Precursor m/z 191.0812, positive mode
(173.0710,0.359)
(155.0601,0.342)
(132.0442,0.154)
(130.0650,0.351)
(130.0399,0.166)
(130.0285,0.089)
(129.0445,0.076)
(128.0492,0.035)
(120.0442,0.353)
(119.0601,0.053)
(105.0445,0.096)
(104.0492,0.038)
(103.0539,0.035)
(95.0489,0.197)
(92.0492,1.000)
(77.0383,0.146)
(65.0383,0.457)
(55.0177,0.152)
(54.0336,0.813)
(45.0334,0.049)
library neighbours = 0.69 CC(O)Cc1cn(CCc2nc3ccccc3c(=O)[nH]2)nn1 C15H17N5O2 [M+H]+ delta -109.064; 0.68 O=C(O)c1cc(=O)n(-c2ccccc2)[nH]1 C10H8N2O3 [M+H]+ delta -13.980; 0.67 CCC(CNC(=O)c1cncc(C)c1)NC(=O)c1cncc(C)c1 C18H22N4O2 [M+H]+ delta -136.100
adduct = [M+H]+
candidate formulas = C10H10N2O2 (-1.6 ppm), C5H11ClN6 (+2.9 ppm)
formula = C10H10N2O2
neutral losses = H2O (water) to 173.0710; H4O2 (two waters) to 155.0601
diagnostic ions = 77.0383 = phenyl
class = Diazanaphthalenes / Benzodiazines
np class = Alkaloids; Anthranilic acid alkaloids; Quinazoline alkaloids
smiles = c1(C(C)O)nc(=O)c2ccccc2[nH]1
name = Chrysogine
reported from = Penicillium chrysogenum, Gibberella pulicaris, Fusarium roseum
instrument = Orbitrap ID-X
collision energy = NCE 60%
